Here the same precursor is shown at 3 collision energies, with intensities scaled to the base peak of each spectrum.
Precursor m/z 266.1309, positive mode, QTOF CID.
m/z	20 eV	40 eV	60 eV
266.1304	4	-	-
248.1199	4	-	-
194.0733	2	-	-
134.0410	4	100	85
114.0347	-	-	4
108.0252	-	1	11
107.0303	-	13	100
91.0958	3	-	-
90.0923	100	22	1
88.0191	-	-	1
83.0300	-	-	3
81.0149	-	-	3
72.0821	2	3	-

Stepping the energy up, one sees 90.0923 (C4H12NO+) lose its lead to 107.0303 (C7H4F+).
adduct	[M+H]+
fragments	134.0410 C8H5FN+, 107.0303 C7H4F+, 90.0923 C4H12NO+
formula	C13H16FN3O2
smiles	CCC(CO)NC(=O)NCc1cc(C#N)ccc1F
name	1-[(5-cyano-2-fluorophenyl)methyl]-3-(1-hydroxybutan-2-yl)urea
